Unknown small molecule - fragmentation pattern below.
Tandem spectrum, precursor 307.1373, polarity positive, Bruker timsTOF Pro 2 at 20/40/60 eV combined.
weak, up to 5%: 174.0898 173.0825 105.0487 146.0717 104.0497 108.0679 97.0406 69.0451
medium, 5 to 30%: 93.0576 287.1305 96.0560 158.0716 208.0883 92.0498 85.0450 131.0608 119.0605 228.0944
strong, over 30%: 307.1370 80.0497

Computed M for [M+H]+: 307.1373 - 1.0073 = 306.1300
Of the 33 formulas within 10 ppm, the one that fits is C15H16F2N4O (+2.6 ppm, RDBE 9).
MS2 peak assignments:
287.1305 C15H16FN4O+, loss of hydrogen fluoride (FH)
208.0883 C10H11FN3O+, loss of C5H6FN
158.0716 C9H8N3+, loss of C6H9F2NO
96.0560 C4H6N3+, loss of C11H11F2NO
80.0497 C5H6N+, loss of C10H11F2N3O
Annotated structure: 3,3-difluoro-N-{1-[(pyridin-4-yl)methyl]-1H-pyrazol-4-yl}cyclopentane-1-carboxamide (C15H16F2N4O), O=C(Nc1cnn(Cc2ccncc2)c1)C1CCC(F)(F)C1
